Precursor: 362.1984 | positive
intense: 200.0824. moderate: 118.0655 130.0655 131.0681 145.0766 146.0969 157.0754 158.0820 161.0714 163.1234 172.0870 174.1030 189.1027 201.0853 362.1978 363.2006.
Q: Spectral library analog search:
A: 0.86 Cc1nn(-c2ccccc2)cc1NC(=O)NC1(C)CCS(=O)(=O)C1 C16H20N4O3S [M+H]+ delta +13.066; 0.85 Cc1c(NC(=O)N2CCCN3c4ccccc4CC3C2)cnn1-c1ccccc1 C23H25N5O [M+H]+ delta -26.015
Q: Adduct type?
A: [M+H]+
Q: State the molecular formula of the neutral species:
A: C21H23N5O
Q: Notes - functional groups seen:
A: aniline nitrogen; urea; benzene ring; pyrrolidine; pyrazole
Q: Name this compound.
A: N-(5-methyl-1-phenyl-1H-pyrazol-4-yl)-3-(phenylamino)pyrrolidine-1-carboxamide
Q: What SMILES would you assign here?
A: C1C(Nc2ccccc2)CCN1C(=O)Nc1cnn(-c2ccccc2)c1C
Q: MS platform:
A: Bruker timsTOF Pro 2
Q: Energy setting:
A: stepped 20/40/60 eV
Q: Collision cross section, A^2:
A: 194.1
